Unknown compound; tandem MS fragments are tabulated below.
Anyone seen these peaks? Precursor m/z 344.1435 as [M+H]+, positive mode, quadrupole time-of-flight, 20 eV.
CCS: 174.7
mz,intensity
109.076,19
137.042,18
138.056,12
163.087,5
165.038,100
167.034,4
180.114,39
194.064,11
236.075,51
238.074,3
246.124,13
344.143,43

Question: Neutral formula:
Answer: C18H21N3O2S
Question: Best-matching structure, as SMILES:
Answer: Cc1ccc(C2CC2C(=O)NCCC(=O)NCc2cccnc2)s1
